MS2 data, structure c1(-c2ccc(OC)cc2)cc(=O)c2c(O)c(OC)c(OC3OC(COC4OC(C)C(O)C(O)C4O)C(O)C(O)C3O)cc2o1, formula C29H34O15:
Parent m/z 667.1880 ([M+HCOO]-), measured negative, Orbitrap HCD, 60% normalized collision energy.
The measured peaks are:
tall: 283.0234; 298.0468 [C16H10O6-]
short: 255.0286; 297.0391 [C16H9O6-]; 313.0703 [C17H13O6-]
